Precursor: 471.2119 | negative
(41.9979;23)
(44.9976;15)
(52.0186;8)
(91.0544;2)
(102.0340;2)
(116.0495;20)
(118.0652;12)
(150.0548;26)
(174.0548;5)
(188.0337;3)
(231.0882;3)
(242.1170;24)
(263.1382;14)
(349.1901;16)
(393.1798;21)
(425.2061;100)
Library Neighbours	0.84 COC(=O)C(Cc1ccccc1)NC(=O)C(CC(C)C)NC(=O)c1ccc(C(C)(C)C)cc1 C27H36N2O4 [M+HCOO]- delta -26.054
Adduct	[M+HCOO]-
Candidate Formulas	C17H27FN8O4 (-0.5 ppm), C14H31ClF4N6O2 (+0.9 ppm), C25H31FN2OS (-1.0 ppm), C21H34ClF3O3 (-2.7 ppm), C24H30N2O5 (-4.2 ppm); 53 CHNOPSFCl formulas within 5 ppm
Formula	C24H30N2O5
Precursor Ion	C25H31N2O7-
Neutral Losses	CH2O2 (formic acid from the adduct) to 425.2061
Diagnostic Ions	41.9979 = cyanate
Groups	ester; amide; methoxy; benzene ring
Smiles	COC(=O)C(Cc1ccccc1)NC(=O)C(CC(C)C)NC(=O)c1ccc(OC)cc1
Instrument	Orbitrap ID-X
Collision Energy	NCE 15/20/60 merged
